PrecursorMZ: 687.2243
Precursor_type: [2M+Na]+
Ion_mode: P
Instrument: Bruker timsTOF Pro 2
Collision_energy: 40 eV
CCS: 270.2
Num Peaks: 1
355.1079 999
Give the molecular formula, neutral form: C17H17FN2O4.
